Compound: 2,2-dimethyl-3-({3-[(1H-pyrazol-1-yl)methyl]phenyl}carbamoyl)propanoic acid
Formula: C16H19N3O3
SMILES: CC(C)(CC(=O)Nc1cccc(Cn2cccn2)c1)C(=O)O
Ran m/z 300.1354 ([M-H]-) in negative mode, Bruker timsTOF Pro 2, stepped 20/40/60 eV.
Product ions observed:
strong (>30%): 127.040 [C6H7O3-] 172.088 [C10H10N3-] 300.136 [C16H18N3O3-]
medium (5-30%): 67.031 [C3H3N2-] 256.145 [C15H18N3O-] 282.125 [C16H16N3O2-]
Ion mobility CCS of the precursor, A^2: 178.6
